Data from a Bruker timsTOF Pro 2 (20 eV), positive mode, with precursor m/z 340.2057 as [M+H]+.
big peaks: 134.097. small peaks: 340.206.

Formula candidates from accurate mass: C17H26F5N (-0.3 ppm), C10H29N9S2 (-0.9 ppm), C17H29N3O2S (+1.1 ppm), C16H31ClFNO3 (+2.3 ppm), C14H31Cl2N5 (+8.2 ppm); 26 CHNOPSFCl formulas within 10 ppm. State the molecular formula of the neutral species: C17H29N3O2S. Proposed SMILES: O=S(=O)(CCC)NC1CCN(Cc2ccccc2N(C)C)CC1.
